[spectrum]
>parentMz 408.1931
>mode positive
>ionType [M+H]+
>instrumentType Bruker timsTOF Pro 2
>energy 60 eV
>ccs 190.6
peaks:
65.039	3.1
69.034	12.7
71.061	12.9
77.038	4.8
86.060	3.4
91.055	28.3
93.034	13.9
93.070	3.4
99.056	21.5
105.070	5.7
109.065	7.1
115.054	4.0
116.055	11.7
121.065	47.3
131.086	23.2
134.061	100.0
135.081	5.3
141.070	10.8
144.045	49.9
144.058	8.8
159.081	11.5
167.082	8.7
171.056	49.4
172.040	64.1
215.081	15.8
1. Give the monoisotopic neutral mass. 407.1845
2. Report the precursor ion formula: C23H26N3O4+
3. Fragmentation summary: 172.040 C10H6NO2+; 171.056 C10H7N2O+; 144.045 C9H6NO+; 134.061 C8H8NO+; 131.086 C10H11+; 121.065 C8H9O+; 99.056 C4H7N2O+; 91.055 C7H7+
4. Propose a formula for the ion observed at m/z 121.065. C8H9O+
5. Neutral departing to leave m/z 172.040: C13H20N2O2
6. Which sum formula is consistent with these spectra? C23H25N3O4
7. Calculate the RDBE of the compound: 13
8. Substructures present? amide, lactam, benzene ring, piperazine
9. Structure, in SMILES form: Cc1ccccc1OCCCC(=O)N1CCNC(=O)C1Cc1nc2ccccc2o1
